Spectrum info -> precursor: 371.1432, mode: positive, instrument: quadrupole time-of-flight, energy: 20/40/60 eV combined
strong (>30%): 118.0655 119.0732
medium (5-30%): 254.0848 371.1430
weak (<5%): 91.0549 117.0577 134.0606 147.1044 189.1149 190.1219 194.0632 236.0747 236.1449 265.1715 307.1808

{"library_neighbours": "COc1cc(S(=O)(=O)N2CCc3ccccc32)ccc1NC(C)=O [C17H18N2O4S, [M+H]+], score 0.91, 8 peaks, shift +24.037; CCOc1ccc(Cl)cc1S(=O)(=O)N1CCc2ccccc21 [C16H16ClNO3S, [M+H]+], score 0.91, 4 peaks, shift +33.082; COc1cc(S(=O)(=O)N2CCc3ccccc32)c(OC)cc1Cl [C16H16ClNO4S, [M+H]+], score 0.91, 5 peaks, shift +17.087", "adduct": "[M+H]+", "formula": "C20H22N2O3S", "fragments": "254.0848 C12H16NO3S+, 119.0732 C8H9N+, 118.0655 C8H8N+, 91.0549 C7H7+", "smiles": "CC(=O)N1CCc2ccc(S(=O)(=O)N3CCc4ccccc43)cc2CC1"}
